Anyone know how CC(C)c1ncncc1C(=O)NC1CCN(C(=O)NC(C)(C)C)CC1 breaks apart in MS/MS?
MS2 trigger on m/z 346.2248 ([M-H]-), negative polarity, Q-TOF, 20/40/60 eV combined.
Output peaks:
intense (30-100%): 247.157
moderate (5-30%): 93.047, 121.077
Ion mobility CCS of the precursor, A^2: 197.1
